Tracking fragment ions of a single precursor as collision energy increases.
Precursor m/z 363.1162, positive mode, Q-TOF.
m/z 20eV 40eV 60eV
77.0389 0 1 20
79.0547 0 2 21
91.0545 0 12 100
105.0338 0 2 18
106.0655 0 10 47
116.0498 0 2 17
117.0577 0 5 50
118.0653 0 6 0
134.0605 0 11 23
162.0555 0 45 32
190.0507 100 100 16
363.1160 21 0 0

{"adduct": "[M+H]+", "fragments": "162.0555 C9H8NO2+; 134.0605 C8H8NO+; 117.0577 C8H7N+; 116.0498 C8H6N+; 106.0655 C7H8N+; 105.0338 C7H5O+; 91.0545 C7H7+; 79.0547 C6H7+", "formula": "C18H16F2N2O4", "smiles": "O=C(Nc1ccccc1OCC(F)F)c1cccc(N2CCOC2=O)c1", "name": "N-[2-(2,2-difluoroethoxy)phenyl]-3-(2-oxo-1,3-oxazolidin-3-yl)benzamide"}
